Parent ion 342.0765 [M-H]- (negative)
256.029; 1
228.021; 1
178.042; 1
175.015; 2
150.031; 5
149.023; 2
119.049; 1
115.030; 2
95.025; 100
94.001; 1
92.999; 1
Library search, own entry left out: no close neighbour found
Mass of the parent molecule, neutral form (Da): 343.0836
What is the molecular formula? C16H14ClN5O2
Elucidated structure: n1[nH]c(=O)ccc1C(=O)Nc1cnn(-c2cccc(Cl)c2)c1CC
Instrument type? Bruker timsTOF Pro 2
CE: 60 eV
CCS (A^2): 190.3
